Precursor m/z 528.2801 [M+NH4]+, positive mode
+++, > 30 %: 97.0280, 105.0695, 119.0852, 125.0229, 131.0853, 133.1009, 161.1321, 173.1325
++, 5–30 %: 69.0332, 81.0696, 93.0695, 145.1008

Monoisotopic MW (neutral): 510.2465
Empirical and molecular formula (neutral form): C26H38O10
Chemotaxonomic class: Lipids and lipid-like molecules > Prenol lipids > Terpene glycosides
Connectivity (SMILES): C=C1CCC2C(C)(CO)C(OC3OC(CO)C(O)C(O)C3O)CCC2(C)C1C(=O)CC1=CCOC1=O
Instrument: Orbitrap ID-X
Collision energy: NCE 60%
